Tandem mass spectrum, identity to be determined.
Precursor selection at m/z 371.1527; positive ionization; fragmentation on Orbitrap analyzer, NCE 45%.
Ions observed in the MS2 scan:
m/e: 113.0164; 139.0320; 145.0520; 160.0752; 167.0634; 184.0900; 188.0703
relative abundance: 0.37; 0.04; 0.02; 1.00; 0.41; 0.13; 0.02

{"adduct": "[M+H]+", "neutral_mass": "370.1463", "precursor_ion": "C19H23N4O2S+", "fragments": "167.0634 C8H11N2S+, 160.0752 C10H10NO+, 113.0164 C4H5N2S+", "formula": "C19H22N4O2S", "rdbe": "11", "groups": "amide; methoxy; benzene ring; indole; piperidine; thiazole", "smiles": "COc1ccc2[nH]cc(CC(=O)NC3CCN(c4nccs4)CC3)c2c1"}
